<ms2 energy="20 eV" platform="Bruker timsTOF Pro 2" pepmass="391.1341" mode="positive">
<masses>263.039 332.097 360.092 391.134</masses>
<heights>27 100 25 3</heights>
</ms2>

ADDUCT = [M+H]+
NEUTRAL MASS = 390.1259
FORMULA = C19H20ClFN4O2
FRAGMENTS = 360.092 C18H16ClFN3O2+; 332.097 C17H16ClFN3O+; 263.039 C13H9ClFN2O+
SMILES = CNC(=O)C1CCCN1C(=O)c1nn(-c2ccc(Cl)cc2F)c2c1CCC2
